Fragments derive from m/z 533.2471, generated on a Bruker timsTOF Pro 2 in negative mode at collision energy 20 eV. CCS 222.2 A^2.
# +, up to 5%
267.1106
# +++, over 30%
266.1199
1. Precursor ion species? [2M-H]-
2. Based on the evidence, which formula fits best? C14H18FNO3
